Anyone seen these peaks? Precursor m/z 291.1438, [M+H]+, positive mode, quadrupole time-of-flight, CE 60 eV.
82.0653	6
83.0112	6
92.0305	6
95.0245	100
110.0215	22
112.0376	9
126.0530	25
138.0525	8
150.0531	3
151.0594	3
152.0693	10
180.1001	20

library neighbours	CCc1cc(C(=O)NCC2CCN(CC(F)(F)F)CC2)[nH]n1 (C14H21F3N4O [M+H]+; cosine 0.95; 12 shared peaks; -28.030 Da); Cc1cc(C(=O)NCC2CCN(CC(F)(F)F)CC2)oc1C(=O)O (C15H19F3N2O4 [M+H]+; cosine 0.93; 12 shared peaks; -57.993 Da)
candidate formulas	C12H17F3N4O (+3.7 ppm), C12H20F2N4S (-4.0 ppm), C17H22O2S (+8.5 ppm); 21 CHNOPSFCl formulas within 10 ppm
formula	C12H17F3N4O
fragments	180.1001 C8H13F3N+, 152.0693 C6H9F3N+, 126.0530 C4H7F3N+, 110.0215 C3H3F3N+, 95.0245 C4H3N2O+
smiles	O=C(NCC1CCN(CC(F)(F)F)CC1)c1cc[nH]n1
name	N-{[1-(2,2,2-trifluoroethyl)piperidin-4-yl]methyl}-1H-pyrazole-3-carboxamide
